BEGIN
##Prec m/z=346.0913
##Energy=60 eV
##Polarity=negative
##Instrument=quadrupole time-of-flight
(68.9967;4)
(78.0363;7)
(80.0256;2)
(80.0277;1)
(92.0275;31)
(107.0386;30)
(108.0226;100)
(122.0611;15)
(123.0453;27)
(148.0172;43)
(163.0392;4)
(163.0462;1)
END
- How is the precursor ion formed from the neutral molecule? [M-H]-
- Which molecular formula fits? C15H16F3NO5
- Please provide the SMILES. C(Oc1cccc(OC)c1)C(=O)N1CCC(C(=O)O)(C(F)(F)F)C1
